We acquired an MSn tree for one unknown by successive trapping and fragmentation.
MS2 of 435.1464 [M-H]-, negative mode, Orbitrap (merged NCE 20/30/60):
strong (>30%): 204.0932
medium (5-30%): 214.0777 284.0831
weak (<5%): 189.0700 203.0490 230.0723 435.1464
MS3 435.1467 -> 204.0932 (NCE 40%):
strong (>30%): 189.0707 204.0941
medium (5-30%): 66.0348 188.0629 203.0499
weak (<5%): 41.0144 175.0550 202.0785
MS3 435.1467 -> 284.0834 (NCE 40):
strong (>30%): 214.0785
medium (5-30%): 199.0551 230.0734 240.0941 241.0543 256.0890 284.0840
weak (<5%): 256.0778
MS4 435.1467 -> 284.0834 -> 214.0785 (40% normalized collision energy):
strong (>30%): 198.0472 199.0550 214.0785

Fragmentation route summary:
C23H20FN4O4- -(C12H9NO4)-> C11H11FN3-
FORMULA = C23H21FN4O4
SMILES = CCc1c(-c2ccc(F)cc2)nn2c1NC(=O)C2CC(=O)Nc1ccccc1C(=O)OC
